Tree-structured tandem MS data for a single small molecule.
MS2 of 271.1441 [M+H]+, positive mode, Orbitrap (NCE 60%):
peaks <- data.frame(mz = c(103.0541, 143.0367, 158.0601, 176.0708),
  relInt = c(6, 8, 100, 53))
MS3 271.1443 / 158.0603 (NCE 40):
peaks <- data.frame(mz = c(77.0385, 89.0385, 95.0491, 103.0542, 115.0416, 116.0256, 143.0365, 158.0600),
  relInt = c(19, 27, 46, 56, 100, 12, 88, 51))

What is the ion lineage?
C16H19N2O2+, minus C6H11NO gives C10H8NO+
{"formula": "C16H18N2O2", "smiles": "c1(OC)ccc2nc(C(=O)N3CCCCC3)ccc2c1"}
